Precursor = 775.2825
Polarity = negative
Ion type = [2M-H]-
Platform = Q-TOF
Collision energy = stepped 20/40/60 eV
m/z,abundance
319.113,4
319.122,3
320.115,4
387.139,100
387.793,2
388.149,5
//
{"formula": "C20H24N2O4S"}
